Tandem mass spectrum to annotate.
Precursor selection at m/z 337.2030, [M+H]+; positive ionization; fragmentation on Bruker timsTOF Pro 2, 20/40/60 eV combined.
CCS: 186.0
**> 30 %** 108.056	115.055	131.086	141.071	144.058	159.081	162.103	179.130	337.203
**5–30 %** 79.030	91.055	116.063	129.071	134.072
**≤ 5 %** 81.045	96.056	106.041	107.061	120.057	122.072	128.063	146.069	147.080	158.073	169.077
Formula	C20H24N4O
Smiles	Cc1ccccc1C1CC1C(=O)NC1CCN(c2ncccn2)CC1
